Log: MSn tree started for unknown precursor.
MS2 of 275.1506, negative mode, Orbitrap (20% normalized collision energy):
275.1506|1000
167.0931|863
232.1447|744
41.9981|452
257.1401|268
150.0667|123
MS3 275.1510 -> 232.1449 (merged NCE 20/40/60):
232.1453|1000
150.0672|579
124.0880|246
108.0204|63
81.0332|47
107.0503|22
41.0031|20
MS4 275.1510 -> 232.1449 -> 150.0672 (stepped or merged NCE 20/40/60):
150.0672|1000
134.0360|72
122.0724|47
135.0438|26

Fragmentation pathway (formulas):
C14H19N4O2- -(CHNO)-> C13H18N3O- -(C6H10)-> C7H8N3O-
Q: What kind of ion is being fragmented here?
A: [M-H]-
Q: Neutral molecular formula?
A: C14H20N4O2
Q: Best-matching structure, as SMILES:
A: CC#CCCCC(=O)Nc1c(C(N)=O)n[nH]c1C(C)C
